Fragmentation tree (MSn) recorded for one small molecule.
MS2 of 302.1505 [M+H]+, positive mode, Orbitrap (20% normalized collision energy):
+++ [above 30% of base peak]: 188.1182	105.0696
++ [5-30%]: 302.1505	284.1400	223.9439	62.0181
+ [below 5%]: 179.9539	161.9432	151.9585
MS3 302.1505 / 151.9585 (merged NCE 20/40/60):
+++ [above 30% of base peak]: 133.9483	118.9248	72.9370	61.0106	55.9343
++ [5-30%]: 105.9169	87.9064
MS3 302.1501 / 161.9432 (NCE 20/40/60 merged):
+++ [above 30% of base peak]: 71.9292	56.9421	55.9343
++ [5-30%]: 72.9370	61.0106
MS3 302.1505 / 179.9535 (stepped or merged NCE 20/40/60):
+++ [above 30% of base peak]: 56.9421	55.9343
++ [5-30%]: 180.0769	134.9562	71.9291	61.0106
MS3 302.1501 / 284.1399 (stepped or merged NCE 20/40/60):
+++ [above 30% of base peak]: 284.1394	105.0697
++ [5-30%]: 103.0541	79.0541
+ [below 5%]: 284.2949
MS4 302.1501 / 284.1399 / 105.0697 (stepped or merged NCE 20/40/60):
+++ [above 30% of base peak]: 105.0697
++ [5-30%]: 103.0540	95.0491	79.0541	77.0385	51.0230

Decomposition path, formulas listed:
C16H20N3O3+, minus H2O gives C16H18N3O2+, minus C8H9N3O2 gives C8H9+
formula: C16H19N3O3
smiles: Cc1ccccc1Cn1ccc(NC(=O)CCCC(=O)O)n1
